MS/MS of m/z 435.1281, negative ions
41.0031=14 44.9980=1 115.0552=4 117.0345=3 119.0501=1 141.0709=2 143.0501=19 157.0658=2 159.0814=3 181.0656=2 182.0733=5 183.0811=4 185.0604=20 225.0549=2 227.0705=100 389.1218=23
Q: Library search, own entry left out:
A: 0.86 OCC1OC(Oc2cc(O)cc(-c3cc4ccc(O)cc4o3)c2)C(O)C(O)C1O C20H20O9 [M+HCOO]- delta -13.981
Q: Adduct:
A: [M+HCOO]-
Q: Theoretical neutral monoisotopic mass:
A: 390.1315
Q: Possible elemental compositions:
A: C13H19FN6O7 (-0.1 ppm), C14H23FN6O2S2 (-2.3 ppm), C12H26N2O10S (-2.4 ppm), C20H22O8 (-4.0 ppm), C19H23ClN4OS (+4.6 ppm); 72 CHNOPSFCl formulas within 5 ppm
Q: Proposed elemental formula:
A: C20H22O8
Q: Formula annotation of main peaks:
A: 389.1218 C20H21O8-; 227.0705 C14H11O3-; 143.0501 C10H7O-
Q: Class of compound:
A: Phenylpropanoids and polyketides > Stilbenes > Stilbene glycosides
Q: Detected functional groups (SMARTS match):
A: phenol; alcohol; glycoside; benzene ring
Q: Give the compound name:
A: Resveratrol 3-Glucoside
Q: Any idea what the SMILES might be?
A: OCC1OC(Oc2cc(O)cc(C=Cc3ccc(O)cc3)c2)C(O)C(O)C1O
Q: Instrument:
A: Orbitrap ID-X, MSn scans merged into one pseudo-MS2
Q: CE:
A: NCE 15/20/40/60 merged
